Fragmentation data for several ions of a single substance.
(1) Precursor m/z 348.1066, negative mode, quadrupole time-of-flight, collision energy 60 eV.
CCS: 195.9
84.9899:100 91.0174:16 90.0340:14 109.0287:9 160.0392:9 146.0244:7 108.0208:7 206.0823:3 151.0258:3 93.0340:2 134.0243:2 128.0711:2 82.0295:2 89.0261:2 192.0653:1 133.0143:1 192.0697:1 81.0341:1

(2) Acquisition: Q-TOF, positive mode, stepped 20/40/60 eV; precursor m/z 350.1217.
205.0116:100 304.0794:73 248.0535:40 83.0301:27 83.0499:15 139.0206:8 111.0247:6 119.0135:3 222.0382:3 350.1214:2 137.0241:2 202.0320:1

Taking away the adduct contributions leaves 349.1139 from 348.1066 as [M-H]-; 349.1144 from 350.1217 as [M+H]+.
Molecular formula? C15H18F3NO5
Label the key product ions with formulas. from the [M-H]- precursor, 160.0392 C7H5F3N-, 109.0287 C6H5O2-, 91.0174 C6H3O-, 90.0340 C6H4N-, 84.9899 CF3O-
2D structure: CCOC(=O)C(C)C(C)NC(=O)c1cccc(O)c1OC(F)(F)F
